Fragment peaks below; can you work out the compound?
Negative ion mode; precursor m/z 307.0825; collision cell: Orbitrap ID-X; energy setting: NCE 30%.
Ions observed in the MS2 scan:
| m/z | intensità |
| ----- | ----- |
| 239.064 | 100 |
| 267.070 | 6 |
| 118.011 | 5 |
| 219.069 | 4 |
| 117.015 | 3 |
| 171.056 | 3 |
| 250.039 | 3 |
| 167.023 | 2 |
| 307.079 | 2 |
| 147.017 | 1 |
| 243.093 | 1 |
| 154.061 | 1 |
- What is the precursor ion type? [M-H]-
- Provide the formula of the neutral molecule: C11H12F4N4O2
- Please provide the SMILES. Cc1cc(C(=O)N2N=C(C(F)F)CC2(O)C(F)F)nn1C
